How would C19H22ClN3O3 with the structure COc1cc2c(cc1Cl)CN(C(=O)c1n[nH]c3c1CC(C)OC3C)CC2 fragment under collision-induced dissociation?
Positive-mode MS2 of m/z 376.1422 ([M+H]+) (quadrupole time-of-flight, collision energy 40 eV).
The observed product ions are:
135.0559 44 C7H7N2O+
146.0731 5
169.0419 2 C9H10ClO+
179.0820 100 C9H11N2O2+
181.0423 2 C10H10ClO+
198.0686 9 C10H13ClNO+
Ion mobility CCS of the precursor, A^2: 192.8
